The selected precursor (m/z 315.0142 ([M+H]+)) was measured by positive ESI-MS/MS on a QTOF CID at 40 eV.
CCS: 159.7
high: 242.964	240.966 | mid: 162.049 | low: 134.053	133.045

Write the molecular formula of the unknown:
C12H12BrFN2O2
Give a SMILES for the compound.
CN1C(=O)NC2CC1(C)Oc1c(F)cc(Br)cc12
